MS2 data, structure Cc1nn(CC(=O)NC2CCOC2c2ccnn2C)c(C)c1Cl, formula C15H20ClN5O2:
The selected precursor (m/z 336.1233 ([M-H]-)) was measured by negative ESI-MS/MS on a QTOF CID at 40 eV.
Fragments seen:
-----
81.045 ... 4,
102.011 ... 12,
107.061 ... 4,
128.010 ... 2,
128.014 ... 3,
129.022 ... 100,
133.043 ... 2,
143.037 ... 71,
169.017 ... 7,
336.123 ... 9
-----
Collision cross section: 179.8
